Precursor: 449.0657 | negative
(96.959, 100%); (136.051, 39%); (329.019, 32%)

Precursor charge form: [M+Cl]-. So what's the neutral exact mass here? 414.0962. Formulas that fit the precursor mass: C20H16F2N4O2S (+0.2 ppm), C10H14F4N10O2S (+1.2 ppm), C11H16F6N4O6 (-2.7 ppm), C13H22N2O11S (+4.5 ppm); 122 CHNOPSFCl formulas within 5 ppm. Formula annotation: C20H16F2N4O2S. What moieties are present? aniline nitrogen, sulfonamide, benzene ring, pyridine, aryl fluoride. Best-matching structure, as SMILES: Cc1nnc2ccc(S(=O)(=O)N(Cc3ccccc3)c3cc(F)cc(F)c3)cn12. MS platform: Orbitrap ID-X. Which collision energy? NCE 15/20/60 merged.
